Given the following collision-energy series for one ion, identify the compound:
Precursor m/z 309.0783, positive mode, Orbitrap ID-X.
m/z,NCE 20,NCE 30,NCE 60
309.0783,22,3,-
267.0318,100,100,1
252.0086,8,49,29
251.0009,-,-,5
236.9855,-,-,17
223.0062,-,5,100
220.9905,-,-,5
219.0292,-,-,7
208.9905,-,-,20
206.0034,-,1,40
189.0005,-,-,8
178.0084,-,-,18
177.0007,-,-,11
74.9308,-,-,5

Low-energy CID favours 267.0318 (C12H11O5S+), whereas high-energy CID favours 223.0062 (C10H7O4S+).
{"adduct": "[M+H]+", "fragments": "267.0318 C12H11O5S+; 252.0086 C11H8O5S+; 223.0062 C10H7O4S+; 206.0034 C10H6O3S+; 178.0084 C9H6O2S+; 177.0007 C9H5O2S+", "formula": "C15H16O5S", "class": "Organoheterocyclic compounds / Isothiochromenes", "smiles": "COc1ccc2cc(C(=O)OC(C)C)sc(=O)c2c1OC"}
